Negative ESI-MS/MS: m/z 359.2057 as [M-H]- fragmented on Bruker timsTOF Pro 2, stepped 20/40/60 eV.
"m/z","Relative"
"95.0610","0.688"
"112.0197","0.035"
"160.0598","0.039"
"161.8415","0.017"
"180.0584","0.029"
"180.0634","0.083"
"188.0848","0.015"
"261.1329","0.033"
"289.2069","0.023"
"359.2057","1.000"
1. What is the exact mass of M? 360.2137
2. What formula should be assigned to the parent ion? C17H26F3N4O-
3. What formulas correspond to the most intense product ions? 261.1329 C11H16F3N4-; 160.0598 C7H8F2NO-; 95.0610 C5H7N2-
4. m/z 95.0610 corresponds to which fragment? C5H7N2-
5. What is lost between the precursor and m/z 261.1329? C6H10O
6. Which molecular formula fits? C17H27F3N4O
7. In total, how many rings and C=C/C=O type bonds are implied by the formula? 5
8. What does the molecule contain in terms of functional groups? urea; piperidine; imidazole; trifluoromethyl
9. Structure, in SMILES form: CCc1nccn1C1CCCN(C(=O)NC(C(C)CC)C(F)(F)F)C1
